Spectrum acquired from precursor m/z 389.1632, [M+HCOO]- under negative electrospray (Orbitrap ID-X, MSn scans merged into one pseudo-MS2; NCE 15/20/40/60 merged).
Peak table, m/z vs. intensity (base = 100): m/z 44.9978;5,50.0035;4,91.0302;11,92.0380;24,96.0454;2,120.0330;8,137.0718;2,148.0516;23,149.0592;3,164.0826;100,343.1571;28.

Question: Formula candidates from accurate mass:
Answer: C9H23F2N8O2P (+0.1 ppm), C18H21FN4O2 (+0.4 ppm), C11H21FN10S (-1.6 ppm), C18H29FOS2 (+1.8 ppm); 27 CHNOPSFCl formulas within 5 ppm
Question: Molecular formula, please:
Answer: C18H21FN4O2
Question: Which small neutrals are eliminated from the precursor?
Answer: CH2O2 (formic acid from the adduct) to 343.1571
Question: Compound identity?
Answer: 6-({[(1R)-1-(4-fluoro-2-methylphenyl)ethyl]carbamoyl}amino)-N,N-dimethylpyridine-3-carboxamide
Question: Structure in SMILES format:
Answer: Cc1cc(F)ccc1C(C)NC(=O)Nc1ccc(C(=O)N(C)C)cn1
